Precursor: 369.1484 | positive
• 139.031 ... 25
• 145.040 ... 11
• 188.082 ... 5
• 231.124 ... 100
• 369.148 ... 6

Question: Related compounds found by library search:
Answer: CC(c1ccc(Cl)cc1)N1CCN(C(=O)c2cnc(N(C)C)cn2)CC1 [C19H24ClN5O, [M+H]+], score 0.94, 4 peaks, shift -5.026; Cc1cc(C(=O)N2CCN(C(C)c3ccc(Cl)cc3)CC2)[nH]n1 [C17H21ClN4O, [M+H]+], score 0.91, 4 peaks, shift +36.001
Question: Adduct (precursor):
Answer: [M+H]+
Question: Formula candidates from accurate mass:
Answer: C20H21ClN4O (+2.0 ppm), C15H18F6N4 (-6.6 ppm), C17H21FN2O6 (+7.5 ppm); 99 CHNOPSFCl formulas within 10 ppm
Question: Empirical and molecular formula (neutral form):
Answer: C20H21ClN4O
Question: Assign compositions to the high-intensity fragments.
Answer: 231.124 C12H15N4O+; 145.040 C8H5N2O+; 139.031 C8H8Cl+
Question: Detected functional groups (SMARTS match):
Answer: amide, tertiary amine, benzene ring, pyridine, piperazine, aryl chloride
Question: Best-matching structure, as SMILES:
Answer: CC(c1ccc(Cl)cc1)N1CCN(C(=O)c2ccc3cc[nH]c3n2)CC1
Question: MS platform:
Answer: Bruker timsTOF Pro 2
Question: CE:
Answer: 20 eV
Question: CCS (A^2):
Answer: 192.4
